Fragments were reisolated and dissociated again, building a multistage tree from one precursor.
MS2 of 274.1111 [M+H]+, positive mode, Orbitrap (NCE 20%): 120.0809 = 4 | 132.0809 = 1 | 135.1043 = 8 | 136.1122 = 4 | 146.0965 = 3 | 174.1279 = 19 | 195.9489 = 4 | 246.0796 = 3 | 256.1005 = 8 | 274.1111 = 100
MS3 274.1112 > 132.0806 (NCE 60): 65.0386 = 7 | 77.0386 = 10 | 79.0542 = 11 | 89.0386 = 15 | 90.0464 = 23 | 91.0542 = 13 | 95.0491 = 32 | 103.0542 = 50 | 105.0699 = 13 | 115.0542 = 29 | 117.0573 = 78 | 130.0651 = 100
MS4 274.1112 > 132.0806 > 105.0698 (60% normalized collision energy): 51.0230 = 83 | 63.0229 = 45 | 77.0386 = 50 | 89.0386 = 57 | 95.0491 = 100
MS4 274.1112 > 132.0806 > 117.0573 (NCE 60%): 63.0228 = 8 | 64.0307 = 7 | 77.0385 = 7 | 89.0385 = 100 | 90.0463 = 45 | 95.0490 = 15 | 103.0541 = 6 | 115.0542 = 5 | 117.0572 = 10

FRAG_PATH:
C12H20NO4S+ -(C3H10O4S)-> C9H10N+ -(CHN)-> C8H9+
C12H20NO4S+ -(C3H10O4S)-> C9H10N+ -(CH3)-> C8H7N+
Based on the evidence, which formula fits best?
C12H19NO4S
How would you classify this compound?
Benzene and substituted derivatives / Toluenes
Compound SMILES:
CCN(CC(O)CS(=O)(=O)O)c1cccc(C)c1
